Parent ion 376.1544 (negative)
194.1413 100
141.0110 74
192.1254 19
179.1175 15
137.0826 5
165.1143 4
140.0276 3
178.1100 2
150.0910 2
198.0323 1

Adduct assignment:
[M-H]-
Proposed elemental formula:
C18H24ClN5O2
double_bond_equivalents:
9
2D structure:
C(=O)(COc1ccc(Cl)cc1C)N1CCC(c2nc(N(C)C)n[nH]2)CC1
Which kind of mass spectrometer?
Bruker timsTOF Pro 2
CE:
40 eV
CCS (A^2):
199.8
